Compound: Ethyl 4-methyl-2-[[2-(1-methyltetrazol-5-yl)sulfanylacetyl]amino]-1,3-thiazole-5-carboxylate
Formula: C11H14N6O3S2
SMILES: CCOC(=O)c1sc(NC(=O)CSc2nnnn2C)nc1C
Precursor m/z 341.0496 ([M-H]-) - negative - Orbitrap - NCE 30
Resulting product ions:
mz,intensity,formula
40.0062,45,
42.0093,88,
55.0296,999,
57.9751,412,CNS-
115.0077,725,C2H3N4S-
138.9965,45,C5H3N2OS-
155.0025,83,C4H3N4OS-
164.0220,75,
184.0303,506,
185.0380,209,
189.0040,191,
193.0609,130,
214.9945,46,C7H7N2O2S2-
257.0050,238,C9H9N2O3S2-
267.0658,134,
341.0487,71,C11H13N6O3S2-
